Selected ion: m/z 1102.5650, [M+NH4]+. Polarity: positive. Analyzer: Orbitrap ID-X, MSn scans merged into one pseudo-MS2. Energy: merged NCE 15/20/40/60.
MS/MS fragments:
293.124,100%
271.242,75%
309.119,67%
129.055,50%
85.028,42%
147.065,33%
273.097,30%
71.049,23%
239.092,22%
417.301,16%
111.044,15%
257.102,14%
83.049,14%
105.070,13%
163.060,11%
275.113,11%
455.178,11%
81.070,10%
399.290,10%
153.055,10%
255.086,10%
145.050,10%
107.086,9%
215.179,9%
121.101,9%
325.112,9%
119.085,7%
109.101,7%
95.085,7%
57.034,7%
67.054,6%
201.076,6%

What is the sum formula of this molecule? C50H84O25
For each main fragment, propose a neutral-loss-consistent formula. 309.119 C12H21O9+, 293.124 C12H21O8+, 273.097 C12H17O7+, 147.065 C6H11O4+, 129.055 C6H9O3+, 111.044 C6H7O2+, 85.028 C4H5O2+, 71.049 C4H7O+
To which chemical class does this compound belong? Terpene glycosides
Pathway/superclass/class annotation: Terpenoids; Sesquiterpenoids; Farnesane sesquiterpenoids
SMILES: C=CC(C)(CCC=C(C)CCC=C(C)CCC=C(C)COC1OC(C)C(O)C(OC2OC(COC3OC(C)C(O)C(O)C3O)C(O)C(O)C2O)C1O)OC1OC(CO)C(O)C(O)C1OC1OC(CO)C(O)C(O)C1O
Name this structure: Capsianoside ii
